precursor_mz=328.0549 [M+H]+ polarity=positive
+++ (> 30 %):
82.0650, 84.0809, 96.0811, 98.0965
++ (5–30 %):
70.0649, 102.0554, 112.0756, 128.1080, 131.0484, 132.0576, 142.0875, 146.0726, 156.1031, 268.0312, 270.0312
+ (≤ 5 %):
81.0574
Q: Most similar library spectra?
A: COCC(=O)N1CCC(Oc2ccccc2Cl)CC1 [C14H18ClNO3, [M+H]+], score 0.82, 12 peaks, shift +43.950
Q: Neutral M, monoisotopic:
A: 327.0470
Q: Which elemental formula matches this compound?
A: C14H18BrNO3
Q: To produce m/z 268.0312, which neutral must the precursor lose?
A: C2H4O2
Q: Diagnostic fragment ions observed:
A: 84.0809 = tetrahydropyridinium (piperidine type)
Q: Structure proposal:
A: COCC(=O)N1CCC(Oc2cccc(Br)c2)CC1
Q: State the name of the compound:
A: 1-[4-(3-bromophenoxy)piperidin-1-yl]-2-methoxyethan-1-one
Q: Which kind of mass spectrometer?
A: Bruker timsTOF Pro 2
Q: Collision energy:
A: 40 eV
Q: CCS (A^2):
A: 171.3
